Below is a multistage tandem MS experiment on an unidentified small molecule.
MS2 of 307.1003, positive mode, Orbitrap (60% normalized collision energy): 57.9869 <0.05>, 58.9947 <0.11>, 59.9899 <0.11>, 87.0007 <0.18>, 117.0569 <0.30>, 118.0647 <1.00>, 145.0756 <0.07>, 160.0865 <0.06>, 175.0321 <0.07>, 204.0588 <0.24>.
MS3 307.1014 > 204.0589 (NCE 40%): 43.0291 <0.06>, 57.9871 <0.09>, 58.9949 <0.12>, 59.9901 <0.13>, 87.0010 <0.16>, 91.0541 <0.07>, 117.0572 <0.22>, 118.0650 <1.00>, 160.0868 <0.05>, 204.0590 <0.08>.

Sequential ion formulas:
C17H15N4S+ -(C7H5N)-> C10H10N3S+
- How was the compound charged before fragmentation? [M+H]+
- Formula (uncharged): C17H14N4S
- Putative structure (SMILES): Cc1cccc(-c2nc3n(n2)N=C(c2ccccc2)CS3)c1
